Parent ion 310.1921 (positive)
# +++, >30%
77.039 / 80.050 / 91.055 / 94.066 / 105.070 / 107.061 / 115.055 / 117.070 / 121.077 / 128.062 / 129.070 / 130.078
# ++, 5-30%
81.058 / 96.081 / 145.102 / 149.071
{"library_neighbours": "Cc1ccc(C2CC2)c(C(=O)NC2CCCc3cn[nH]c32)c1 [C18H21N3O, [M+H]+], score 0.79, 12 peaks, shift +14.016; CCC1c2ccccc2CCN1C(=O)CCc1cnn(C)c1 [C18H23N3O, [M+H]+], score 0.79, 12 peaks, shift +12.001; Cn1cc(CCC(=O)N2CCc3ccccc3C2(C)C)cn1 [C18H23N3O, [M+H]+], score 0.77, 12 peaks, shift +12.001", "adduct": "[M+H]+", "neutral_mass": "309.1841", "formula": "C19H23N3O", "precursor_ion": "C19H24N3O+", "fragments": "130.078 C10H10+; 129.070 C10H9+; 117.070 C9H9+; 115.055 C9H7+; 107.061 C6H7N2+; 105.070 C8H9+; 94.066 C6H8N+; 91.055 C7H7+", "diagnostic_ions": "91.055 = benzyl/tropylium; 77.039 = phenyl", "groups": "amide; benzene ring; pyrimidine", "smiles": "C1c2ccccc2CC1(C)CNC(=O)c1cncnc1C(C)C", "instrument": "Bruker timsTOF Pro 2", "collision_energy": "60 eV", "ccs": "176.7"}
